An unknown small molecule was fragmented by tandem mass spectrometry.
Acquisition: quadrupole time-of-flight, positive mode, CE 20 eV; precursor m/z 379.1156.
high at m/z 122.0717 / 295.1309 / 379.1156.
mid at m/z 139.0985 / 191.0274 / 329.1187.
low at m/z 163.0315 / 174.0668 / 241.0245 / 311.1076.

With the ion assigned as [M+H]+, the free molecule has mass 379.1156 - 1.0073 = 378.1083.
Candidates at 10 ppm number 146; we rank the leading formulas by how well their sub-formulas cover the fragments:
C13H17F3N6O2S -0.7 ppm, 100%
C13H23ClF3N2O3P -1.0 ppm, 100%
C10H16ClFN10O3 +1.0 ppm, 100%
C14H21F2N4O2PS -2.0 ppm, 100%
C16H16F2N6OS +2.3 ppm, 100%
On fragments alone C16H16F2N6OS and C13H17F3N6O2S are a draw. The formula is C16H16F2N6OS (+2.3 ppm, RDBE 11).
Fragment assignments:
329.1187 C15H17N6OS+, loss of CF2
311.1076 C15H15N6S+, loss of CH2F2O
295.1309 C15H15N6O+, loss of CH2F2S
191.0274 C9H7N2OS+, loss of C7H10F2N4
174.0668 C9H8N3O+, loss of C7H9F2N3S
122.0717 C6H8N3+, loss of C10H9F2N3OS
Proposed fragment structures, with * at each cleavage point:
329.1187 *Sc1nc2ccccc2n1CC(=O)NCCNc1cnccn1
295.1309 *c1nc2ccccc2n1CC(=O)NCCNc1cnccn1
191.0274 *Sc1nc2ccccc2n1CC(*)=O
174.0668 *NC(=O)Cn1c(*)nc2ccccc21
Correct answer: O=C(Cn1c(SC(F)F)nc2ccccc21)NCCNc1cnccn1 with formula C16H16F2N6OS
